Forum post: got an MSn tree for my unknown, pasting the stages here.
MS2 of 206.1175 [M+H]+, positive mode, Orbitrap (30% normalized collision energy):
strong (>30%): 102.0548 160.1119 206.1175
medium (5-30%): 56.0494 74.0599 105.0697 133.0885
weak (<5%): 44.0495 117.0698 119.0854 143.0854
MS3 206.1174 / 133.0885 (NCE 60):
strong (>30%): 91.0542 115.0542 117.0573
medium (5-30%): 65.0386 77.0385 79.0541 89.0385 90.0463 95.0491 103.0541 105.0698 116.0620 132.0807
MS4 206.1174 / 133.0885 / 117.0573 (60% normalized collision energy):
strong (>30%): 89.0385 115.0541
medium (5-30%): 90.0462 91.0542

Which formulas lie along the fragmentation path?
C12H16NO2+, minus C3H5O2 gives C9H11N+, minus CH4 gives C8H7N+
Which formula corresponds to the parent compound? C12H15NO2
Give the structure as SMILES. CC(C(=O)O)N1CCc2ccccc2C1
